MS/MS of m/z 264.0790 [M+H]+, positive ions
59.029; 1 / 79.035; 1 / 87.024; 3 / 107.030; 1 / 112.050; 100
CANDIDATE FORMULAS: C9H11F2N3O4 (-0.1 ppm), C14H14ClNO2 (+1.6 ppm), C9H17ClF3NS (-1.9 ppm), C10H15FNO4P (-2.1 ppm), C12H13N3O2S (-4.3 ppm); 14 CHNOPSFCl formulas within 5 ppm
FORMULA: C9H11F2N3O4
CLASS: Nucleosides, nucleotides, and analogues > Pyrimidine nucleosides > Pyrimidine 2-deoxyribonucleosides
SMILES: Nc1ccn(C2OC(CO)C(O)C2(F)F)c(=O)n1
NAME: gemcitabine
MAIN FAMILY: Trichocomaceae
INSTRUMENT: Orbitrap ID-X
COLLISION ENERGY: 30% (normalized)
